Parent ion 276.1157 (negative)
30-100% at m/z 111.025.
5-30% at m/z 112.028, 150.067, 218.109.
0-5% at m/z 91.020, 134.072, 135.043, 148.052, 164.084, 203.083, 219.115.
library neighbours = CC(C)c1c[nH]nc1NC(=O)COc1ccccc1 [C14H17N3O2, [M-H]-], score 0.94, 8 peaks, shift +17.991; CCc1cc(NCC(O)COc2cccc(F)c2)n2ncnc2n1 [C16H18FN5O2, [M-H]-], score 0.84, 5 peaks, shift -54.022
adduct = [M-H]-
neutral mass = 277.1227
candidate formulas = C15H20NO2P (-0.7 ppm), C14H16FN3O2 (+1.2 ppm), C9H19F4N3S (-2.2 ppm), C14H19N3OS (-6.9 ppm); 18 CHNOPSFCl formulas within 10 ppm
formula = C14H16FN3O2
fragments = 218.109 C12H13FN3-, 150.067 C7H8N3O-, 111.025 C6H4FO-
groups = amide; benzene ring; pyrazole; aryl fluoride
smiles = CC(C)c1cc(NC(=O)COc2ccc(F)cc2)[nH]n1
instrument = Bruker timsTOF Pro 2
collision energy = 40 eV
ccs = 169.1
